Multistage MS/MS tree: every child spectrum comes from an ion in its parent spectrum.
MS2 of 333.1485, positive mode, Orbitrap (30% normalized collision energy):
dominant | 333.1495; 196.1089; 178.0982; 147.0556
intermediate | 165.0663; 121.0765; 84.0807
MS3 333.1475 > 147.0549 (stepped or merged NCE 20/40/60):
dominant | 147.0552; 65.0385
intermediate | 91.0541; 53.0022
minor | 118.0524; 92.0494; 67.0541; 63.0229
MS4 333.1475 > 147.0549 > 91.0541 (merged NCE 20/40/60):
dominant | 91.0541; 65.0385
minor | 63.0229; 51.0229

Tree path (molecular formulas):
C17H22ClN4O+ -(C9H15ClN2)-> C8H7N2O+ -(CN2O)-> C7H7+
Q: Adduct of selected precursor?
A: [M+H]+
Q: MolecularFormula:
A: C17H21ClN4O
Q: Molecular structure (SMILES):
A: CN1CCCC1c1cc(C(=O)NCCc2ccc(Cl)cc2)n[nH]1
